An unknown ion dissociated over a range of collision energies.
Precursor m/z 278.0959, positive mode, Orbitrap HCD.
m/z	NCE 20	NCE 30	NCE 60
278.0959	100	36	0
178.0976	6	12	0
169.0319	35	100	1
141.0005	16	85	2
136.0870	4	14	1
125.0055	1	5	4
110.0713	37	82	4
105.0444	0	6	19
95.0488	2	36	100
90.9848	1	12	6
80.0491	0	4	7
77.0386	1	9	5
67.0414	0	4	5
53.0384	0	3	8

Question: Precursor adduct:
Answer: [M+H]+
Question: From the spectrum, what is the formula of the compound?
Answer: C13H15N3O2S
Question: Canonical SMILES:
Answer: O=S(=O)(CCn1cc(C2CC2)nn1)c1ccccc1
